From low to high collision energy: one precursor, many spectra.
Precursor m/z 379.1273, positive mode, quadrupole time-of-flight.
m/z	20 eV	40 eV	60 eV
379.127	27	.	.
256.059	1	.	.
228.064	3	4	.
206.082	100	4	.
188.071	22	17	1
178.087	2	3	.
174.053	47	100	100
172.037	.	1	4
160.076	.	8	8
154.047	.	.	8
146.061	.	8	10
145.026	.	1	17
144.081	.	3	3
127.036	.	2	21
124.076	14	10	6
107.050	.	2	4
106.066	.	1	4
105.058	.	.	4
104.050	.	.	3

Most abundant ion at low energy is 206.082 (C11H12NO3+); at high energy it is 174.053 (C8H7F3N+).
Ion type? [M+H]+. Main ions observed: 206.082 C11H12NO3+, 188.071 C11H10NO2+, 174.053 C8H7F3N+, 145.026 C7H4F3+, 124.076 C7H10NO+. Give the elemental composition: C19H17F3N2O3. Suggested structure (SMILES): Cc1ccc(NC(=O)C2CC(=O)N(c3cccc(C(F)(F)F)c3)C2)c(O)c1.
